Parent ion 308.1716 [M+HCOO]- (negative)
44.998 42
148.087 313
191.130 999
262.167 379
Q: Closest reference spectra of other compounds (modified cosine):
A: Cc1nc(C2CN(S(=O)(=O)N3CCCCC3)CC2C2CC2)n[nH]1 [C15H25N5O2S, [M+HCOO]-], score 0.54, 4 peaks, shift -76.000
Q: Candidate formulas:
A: C12H25NO5 (+0.5 ppm), C13H29NS2 (-2.8 ppm), C13H21N5O (-4.6 ppm)
Q: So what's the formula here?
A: C13H21N5O
Q: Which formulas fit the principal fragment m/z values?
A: 262.167 C13H20N5O-, 191.130 C10H15N4-, 148.087 C8H10N3-
Q: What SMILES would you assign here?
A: CCNC(=O)N1CC(c2n[nH]c(C)n2)C(C2CC2)C1
Q: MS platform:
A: Orbitrap ID-X
Q: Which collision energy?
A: NCE 15/20/60 merged
